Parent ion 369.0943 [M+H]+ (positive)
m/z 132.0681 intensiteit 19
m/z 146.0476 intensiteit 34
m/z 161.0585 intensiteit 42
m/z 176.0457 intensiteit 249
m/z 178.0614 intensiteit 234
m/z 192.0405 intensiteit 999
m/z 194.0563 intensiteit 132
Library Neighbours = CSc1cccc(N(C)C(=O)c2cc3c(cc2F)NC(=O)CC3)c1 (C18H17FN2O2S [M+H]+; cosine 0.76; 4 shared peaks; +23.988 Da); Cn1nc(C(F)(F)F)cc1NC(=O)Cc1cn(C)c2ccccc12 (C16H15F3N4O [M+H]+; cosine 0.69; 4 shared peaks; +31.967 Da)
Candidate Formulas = C16H12N6O5 (+0.3 ppm), C15H22ClFO5S (+2.6 ppm), C19H19F3S2 (-2.7 ppm), C13H13FN6O6 (-2.8 ppm), C9H15ClF2N10S (+3.2 ppm); 75 CHNOPSFCl formulas within 5 ppm
Formula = C16H12N6O5
Fragments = 192.0405 C8H6N3O3+; 178.0614 C8H8N3O2+; 176.0457 C8H6N3O2+
Groups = nitro; benzene ring; imidazole
Smiles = [N+](=O)([O-])c1ccc2nc(COCc3nc4ccc([N+](=O)[O-])cc4[nH]3)[nH]c2c1
Instrument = Orbitrap ID-X
Collision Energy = NCE 30
